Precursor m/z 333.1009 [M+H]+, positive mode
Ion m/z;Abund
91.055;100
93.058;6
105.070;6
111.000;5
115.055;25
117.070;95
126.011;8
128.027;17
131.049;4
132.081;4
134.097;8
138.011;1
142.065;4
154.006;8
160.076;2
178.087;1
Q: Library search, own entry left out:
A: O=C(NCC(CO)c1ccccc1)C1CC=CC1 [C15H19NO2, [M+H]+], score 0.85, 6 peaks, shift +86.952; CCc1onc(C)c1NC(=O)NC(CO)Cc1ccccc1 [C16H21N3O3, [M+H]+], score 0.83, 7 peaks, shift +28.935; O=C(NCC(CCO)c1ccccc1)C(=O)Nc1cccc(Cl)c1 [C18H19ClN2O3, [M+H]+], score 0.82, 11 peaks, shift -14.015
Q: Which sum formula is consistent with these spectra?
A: C17H17ClN2O3
Q: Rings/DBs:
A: 10
Q: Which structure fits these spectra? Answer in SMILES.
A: O=C(Nc1cccc(Cl)c1)C(=O)NC(CO)Cc1ccccc1
Q: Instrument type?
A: Bruker timsTOF Pro 2
Q: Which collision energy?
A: 40 eV
Q: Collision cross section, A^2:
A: 184.1
